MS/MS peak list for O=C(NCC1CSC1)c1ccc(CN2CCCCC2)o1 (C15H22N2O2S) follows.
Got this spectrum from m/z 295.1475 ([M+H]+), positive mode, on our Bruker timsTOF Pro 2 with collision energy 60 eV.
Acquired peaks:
Intense [> 30 %]	81.0346 [C5H5O+]	110.0613 [C6H8NO+]	130.0662 [C9H8N+]	158.0616 [C10H8NO+]
Moderate [5–30 %]	77.0397	79.0189 [C5H3O+]	82.0662 [C5H8N+]	85.0118 [C4H5S+]	91.0555	95.0504	97.0296 [C5H5O2+]	103.0553	109.0294 [C6H5O2+]	117.0585 [C8H7N+]	138.0560 [C7H8NO2+]	159.0685 [C10H9NO+]
CCS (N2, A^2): 169.3
